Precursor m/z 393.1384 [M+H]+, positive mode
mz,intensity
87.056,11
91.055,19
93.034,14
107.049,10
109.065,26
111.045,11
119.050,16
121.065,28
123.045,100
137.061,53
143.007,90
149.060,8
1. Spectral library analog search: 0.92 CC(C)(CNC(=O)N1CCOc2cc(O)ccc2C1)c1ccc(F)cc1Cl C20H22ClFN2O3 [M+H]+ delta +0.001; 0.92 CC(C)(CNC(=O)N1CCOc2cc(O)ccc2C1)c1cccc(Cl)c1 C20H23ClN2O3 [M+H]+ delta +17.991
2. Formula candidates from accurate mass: C20H22ClFN2O3 (+2.1 ppm), C17H26ClFN2O3S (-6.5 ppm), C13H18F6N4O3 (+7.2 ppm), C12H27F2N4O2PS2 (+7.7 ppm), C17H21F4N2O2P (+8.8 ppm); 151 CHNOPSFCl formulas within 10 ppm
3. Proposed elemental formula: C20H22ClFN2O3
4. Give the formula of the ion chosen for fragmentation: C20H23ClFN2O3+
5. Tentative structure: CC(C)(CNC(=O)N1CCOc2cc(O)ccc2C1)c1cccc(Cl)c1F
6. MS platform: Bruker timsTOF Pro 2
7. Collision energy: 60 eV
8. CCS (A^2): 180.9
